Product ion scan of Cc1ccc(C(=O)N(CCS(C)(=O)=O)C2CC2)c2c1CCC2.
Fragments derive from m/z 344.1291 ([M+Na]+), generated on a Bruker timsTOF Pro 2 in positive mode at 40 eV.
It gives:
# big peaks (above 30% of base peak)
242.1549 [C16H20NO+]
# mid-size peaks (5-30%)
199.1125	200.1061 [C13H14NO+]	159.0821	159.0768
# small peaks (below 5%)
157.0677	171.1184
